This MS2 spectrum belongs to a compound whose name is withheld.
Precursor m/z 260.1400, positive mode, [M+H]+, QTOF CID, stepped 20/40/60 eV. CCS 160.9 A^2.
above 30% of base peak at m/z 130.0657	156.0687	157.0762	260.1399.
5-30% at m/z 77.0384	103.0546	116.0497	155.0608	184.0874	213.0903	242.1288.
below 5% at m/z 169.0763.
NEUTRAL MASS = 259.1321
FORMULA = C14H17N3O2
RDBE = 8
NAME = 2-ethoxy-N-{[2-(1H-imidazol-1-yl)phenyl]methyl}acetamide
SMILES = CCOCC(=O)NCc1ccccc1-n1ccnc1
